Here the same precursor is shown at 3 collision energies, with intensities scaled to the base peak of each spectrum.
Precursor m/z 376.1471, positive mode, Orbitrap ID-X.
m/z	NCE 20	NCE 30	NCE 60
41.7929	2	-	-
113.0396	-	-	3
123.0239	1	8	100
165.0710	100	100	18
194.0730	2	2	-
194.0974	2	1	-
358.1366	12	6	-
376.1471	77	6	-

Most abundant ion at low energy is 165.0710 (C10H10FO+); at high energy it is 123.0239 (C7H4FO+).
{"adduct": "[M+H]+", "formula": "C21H23ClFNO2", "class": "Organic oxygen compounds > Organooxygen compounds > Carbonyl compounds", "smiles": "O=C(CCCN1CCC(O)(c2ccc(Cl)cc2)CC1)c1ccc(F)cc1", "name": "haloperidol"}
